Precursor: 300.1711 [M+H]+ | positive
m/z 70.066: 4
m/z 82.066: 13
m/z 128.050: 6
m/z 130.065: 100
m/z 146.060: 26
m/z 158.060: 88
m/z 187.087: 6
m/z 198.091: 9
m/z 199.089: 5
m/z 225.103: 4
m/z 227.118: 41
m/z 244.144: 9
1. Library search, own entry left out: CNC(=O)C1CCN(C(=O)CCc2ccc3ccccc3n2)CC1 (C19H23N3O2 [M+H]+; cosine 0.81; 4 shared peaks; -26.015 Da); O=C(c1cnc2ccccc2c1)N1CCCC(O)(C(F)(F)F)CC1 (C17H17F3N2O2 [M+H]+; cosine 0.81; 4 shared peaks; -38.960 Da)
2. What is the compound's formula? C17H21N3O2
3. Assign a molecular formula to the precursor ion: C17H22N3O2+
4. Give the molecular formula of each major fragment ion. 227.118 C14H15N2O+, 158.060 C10H8NO+, 146.060 C9H8NO+, 130.065 C9H8N+, 82.066 C5H8N+
5. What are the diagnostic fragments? 70.066 = pyrrolinium (proline/pyrrolidine immonium)
6. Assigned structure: C(C)C(=O)NC1CCN(Cc2cc(=O)[nH]c3ccccc23)C1
7. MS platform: Bruker timsTOF Pro 2
8. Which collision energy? 40 eV
9. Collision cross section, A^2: 173.1
